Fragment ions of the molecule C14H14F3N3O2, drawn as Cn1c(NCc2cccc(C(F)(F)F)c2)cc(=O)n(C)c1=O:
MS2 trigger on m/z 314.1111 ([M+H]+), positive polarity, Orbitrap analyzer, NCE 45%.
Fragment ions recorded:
- s (over 30%): 111.0552 [C5H7N2O+], 168.0767 [C7H10N3O2+], 294.1049 [C14H14F2N3O2+]
- m (5 to 30%): 159.0416 [C8H6F3+], 217.0773, 237.0835, 274.0988 [C14H13FN3O2+], 314.1111 [C14H15F3N3O2+]
